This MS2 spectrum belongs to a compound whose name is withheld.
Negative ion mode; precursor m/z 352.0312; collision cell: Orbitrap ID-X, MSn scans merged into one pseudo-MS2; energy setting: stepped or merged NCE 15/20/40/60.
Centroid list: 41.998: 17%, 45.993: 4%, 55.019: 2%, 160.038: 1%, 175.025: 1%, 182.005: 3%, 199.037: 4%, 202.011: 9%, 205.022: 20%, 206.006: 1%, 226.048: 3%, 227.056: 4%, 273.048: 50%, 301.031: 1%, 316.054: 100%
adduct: [M+Cl]-
formula: C12H10F3N3O4
groups: imide, nitro, urea, benzene ring, trifluoromethyl
name: nilutamide
smiles: O=C1N(c2ccc([N+](=O)[O-])c(C(F)(F)F)c2)C(=O)NC1(C)C
